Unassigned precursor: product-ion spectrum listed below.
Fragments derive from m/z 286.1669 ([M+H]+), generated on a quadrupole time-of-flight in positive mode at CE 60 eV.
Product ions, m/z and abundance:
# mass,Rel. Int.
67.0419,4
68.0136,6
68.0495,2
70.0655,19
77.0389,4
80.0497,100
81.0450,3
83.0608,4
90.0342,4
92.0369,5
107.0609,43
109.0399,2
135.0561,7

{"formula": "C15H19N5O", "smiles": "Cc1cnn(C2CCN(C(=O)c3c[nH]nc3C3CC3)C2)c1"}
